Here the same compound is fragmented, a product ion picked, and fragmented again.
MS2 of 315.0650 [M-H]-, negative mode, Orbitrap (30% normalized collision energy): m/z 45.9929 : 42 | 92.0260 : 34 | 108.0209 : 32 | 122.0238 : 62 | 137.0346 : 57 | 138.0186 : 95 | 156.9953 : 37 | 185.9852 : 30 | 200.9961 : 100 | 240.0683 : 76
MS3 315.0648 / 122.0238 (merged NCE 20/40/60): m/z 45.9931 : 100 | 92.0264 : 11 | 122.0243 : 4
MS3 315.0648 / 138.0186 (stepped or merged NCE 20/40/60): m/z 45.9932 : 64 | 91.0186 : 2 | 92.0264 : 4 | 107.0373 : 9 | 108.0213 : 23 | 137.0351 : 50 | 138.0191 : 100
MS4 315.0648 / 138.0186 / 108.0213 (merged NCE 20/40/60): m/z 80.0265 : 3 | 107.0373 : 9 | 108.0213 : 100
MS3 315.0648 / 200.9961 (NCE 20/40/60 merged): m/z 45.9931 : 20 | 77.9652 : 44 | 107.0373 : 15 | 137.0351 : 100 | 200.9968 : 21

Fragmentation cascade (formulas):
C12H15N2O6S-, minus C6H11NO4S gives C6H4NO2-
C12H15N2O6S-, minus C6H10O2 gives C6H5N2O4S-
{"formula": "C12H16N2O6S", "smiles": "CC(C)CC(NS(=O)(=O)c1ccccc1[N+](=O)[O-])C(=O)O"}
